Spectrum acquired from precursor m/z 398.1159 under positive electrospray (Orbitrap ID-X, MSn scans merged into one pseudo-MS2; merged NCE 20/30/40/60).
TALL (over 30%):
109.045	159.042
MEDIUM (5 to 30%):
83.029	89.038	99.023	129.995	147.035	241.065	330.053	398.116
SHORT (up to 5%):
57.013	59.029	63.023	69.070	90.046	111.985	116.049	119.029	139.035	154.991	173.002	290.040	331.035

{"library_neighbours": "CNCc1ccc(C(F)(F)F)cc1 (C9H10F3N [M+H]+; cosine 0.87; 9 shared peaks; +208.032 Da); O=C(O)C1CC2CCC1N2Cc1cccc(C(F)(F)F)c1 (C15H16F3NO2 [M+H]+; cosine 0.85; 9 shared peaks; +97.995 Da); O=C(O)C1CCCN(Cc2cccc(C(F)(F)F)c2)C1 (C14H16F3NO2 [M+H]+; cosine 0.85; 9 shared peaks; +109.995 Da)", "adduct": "[M+H]+", "formula": "C18H18F3N3O2S", "groups": "amide, benzene ring, thiazole, trifluoromethyl", "smiles": "O=C(NCc1cccc(C(F)(F)F)c1)c1csc(C(=O)NC2CCCC2)n1", "name": "N2-CYCLOPENTYL-N4-{[3-(TRIFLUOROMETHYL)PHENYL]METHYL}-1,3-THIAZOLE-2,4-DICARBOXAMIDE"}
